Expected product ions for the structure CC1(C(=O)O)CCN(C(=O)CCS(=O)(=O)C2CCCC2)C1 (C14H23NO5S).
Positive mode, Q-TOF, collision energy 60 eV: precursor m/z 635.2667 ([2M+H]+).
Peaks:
84.0810 (0.62) | 112.0757 (0.21) | 120.9948 (0.13) | 130.0859 (0.16) | 184.0883 (0.32) | 184.0989 (1.00) | 189.0588 (0.18) | 204.0660 (0.17)
CCS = 240.4
